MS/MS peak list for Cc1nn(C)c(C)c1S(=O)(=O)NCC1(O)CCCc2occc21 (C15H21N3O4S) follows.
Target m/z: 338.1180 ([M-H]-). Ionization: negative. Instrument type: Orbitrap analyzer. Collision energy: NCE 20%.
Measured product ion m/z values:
Abundant (>30%):
338.117
Less abundant (5-30%):
188.049
Low abundance (<5%):
173.038; 320.106
